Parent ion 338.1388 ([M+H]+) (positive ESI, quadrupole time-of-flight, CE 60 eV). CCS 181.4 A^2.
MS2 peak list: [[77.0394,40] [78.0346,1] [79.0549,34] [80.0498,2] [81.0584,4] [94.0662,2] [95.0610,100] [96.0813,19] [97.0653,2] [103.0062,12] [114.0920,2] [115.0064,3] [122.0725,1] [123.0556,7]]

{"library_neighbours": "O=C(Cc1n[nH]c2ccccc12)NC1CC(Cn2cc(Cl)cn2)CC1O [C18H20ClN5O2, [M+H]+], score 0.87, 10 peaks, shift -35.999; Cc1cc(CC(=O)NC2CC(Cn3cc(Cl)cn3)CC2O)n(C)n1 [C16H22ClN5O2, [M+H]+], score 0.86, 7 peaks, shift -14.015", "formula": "C15H20ClN5O2", "smiles": "Cc1cc(CC(=O)NC2CC(Cn3cc(Cl)cn3)CC2O)n[nH]1"}
